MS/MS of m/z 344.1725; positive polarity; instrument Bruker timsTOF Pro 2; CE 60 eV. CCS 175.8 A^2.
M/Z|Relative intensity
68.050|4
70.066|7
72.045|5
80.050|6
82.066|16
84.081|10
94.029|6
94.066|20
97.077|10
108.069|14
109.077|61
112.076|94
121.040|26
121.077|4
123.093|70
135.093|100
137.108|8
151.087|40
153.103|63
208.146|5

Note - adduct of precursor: [M+H]+
Candidate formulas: C17H21N5O3 (+2.3 ppm), C17H24ClF2N3 (+7.4 ppm), C12H19F2N9O (-8.3 ppm), C14H22F5N3O (-9.0 ppm); 41 CHNOPSFCl formulas within 10 ppm
Predicted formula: C17H21N5O3
Exercise: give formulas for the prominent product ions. 135.093 C8H11N2+; 123.093 C7H11N2+; 112.076 C6H10NO+
Q: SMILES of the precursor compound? Cc1cc(C)n(CC2CN(Cc3nc(-c4ccoc4)no3)CCO2)n1
Which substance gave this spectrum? 2-[(3,5-dimethyl-1H-pyrazol-1-yl)methyl]-4-{[3-(furan-3-yl)-1,2,4-oxadiazol-5-yl]methyl}morpholine
